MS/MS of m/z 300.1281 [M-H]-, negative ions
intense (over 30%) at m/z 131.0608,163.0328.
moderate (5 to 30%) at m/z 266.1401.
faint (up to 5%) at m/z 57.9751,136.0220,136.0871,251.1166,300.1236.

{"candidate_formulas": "C12H17F2N5O2 (+1.1 ppm), C11H24FNO5S (-1.8 ppm), C15H19N5S (-2.5 ppm), C7H18ClF2N9 (+4.0 ppm), C9H24ClN5O2S (+4.8 ppm); 15 CHNOPSFCl formulas within 5 ppm", "formula": "C15H19N5S", "fragments": "163.0328 C8H7N2S-; 136.0220 C7H6NS-", "name": "2-(3,6-dimethyl-2-pyrazinyl)-2-methyl-N-(4-methylphenyl)hydrazinecarbothioamide", "smiles": "Cc1ccc(NC(=S)NN(C)c2nc(C)cnc2C)cc1", "instrument": "Orbitrap ID-X", "collision_energy": "NCE 30%"}
